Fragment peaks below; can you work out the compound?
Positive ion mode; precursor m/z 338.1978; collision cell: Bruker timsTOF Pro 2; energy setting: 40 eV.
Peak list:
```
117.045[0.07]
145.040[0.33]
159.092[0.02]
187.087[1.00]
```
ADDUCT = [M+H]+
NEUTRAL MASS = 337.1903
PRECURSOR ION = C19H24N5O+
FRAGMENTS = 187.087 C11H11N2O+; 145.040 C8H5N2O+; 117.045 C7H5N2+
FORMULA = C19H23N5O
RDBE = 11
GROUPS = amide; benzene ring; piperidine; imidazole; pyrazole
SMILES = CC(C)n1cnc2cc(C(=O)N3CCCC(c4ccn[nH]4)C3)ccc21
NAME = 1-(propan-2-yl)-5-[3-(1H-pyrazol-5-yl)piperidine-1-carbonyl]-1H-1,3-benzodiazole
